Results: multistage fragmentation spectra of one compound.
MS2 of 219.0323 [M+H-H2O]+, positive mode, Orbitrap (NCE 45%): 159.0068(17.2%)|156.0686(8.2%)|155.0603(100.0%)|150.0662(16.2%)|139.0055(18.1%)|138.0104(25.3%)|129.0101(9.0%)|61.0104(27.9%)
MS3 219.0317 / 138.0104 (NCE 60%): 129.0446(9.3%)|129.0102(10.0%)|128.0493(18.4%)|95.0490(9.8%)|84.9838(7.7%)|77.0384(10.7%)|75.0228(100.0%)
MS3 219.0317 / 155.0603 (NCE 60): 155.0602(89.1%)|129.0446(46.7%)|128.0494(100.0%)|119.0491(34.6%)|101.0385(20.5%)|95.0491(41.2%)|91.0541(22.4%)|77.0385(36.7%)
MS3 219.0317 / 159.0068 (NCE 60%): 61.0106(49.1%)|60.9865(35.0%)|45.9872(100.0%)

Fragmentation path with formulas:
C11H8ClN2O+, minus CHClO gives C10H7N2+
Question: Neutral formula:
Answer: C11H9ClN2O2
Question: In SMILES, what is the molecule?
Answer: Cc1cn(-c2ccccc2Cl)nc1C(=O)O
